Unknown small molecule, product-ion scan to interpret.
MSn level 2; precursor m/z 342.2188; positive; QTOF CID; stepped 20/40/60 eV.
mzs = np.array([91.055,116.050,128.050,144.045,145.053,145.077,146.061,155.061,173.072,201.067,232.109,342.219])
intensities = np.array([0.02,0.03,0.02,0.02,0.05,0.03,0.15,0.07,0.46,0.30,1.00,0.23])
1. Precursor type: [M+H]+
2. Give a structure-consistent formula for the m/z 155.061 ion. C10H7N2+
3. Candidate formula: C20H27N3O2
4. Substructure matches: amide; benzene ring; long alkyl chain
5. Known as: N-cyclooctyl-N-methyl-2-(3-methyl-4-oxo-3,4-dihydrophthalazin-1-yl)acetamide
6. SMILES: CN(C(=O)Cc1nn(C)c(=O)c2ccccc12)C1CCCCCCC1
